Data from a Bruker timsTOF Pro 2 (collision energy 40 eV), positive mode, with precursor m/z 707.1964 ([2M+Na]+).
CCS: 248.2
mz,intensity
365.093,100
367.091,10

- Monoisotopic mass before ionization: 342.1038
- What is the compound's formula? C18H18N2O3S
